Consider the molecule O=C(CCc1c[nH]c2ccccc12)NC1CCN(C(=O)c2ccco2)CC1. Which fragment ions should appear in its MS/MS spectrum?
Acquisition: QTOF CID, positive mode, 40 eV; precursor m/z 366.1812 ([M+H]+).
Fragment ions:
95.0141: 33,
124.0398: 11,
130.0658: 100,
178.0872: 62,
195.1148: 5
Ion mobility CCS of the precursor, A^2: 180.1
